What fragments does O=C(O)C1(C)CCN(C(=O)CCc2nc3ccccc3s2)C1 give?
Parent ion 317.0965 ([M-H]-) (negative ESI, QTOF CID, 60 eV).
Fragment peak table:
> 30 %: m/z 134.007 [C7H4NS-]
5–30 %: m/z 123.015,124.022,128.072 [C6H10NO2-]
Ion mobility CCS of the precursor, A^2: 193.8
